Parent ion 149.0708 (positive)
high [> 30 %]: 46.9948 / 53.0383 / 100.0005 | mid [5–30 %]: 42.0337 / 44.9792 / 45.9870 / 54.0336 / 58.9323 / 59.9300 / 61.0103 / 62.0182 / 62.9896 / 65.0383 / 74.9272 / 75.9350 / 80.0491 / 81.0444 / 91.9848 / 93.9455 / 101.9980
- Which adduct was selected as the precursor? [M+H-H2O]+
- Formula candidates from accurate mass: C8H10N2O2 (-0.8 ppm)
- Empirical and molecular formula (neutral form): C8H10N2O2
- Fragment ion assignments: 81.0444 C4H5N2+
- Rings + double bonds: 5
- 2D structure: Cn1nc(C(=O)O)cc1C1CC1
- Instrument: Orbitrap ID-X
- Which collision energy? NCE 60%
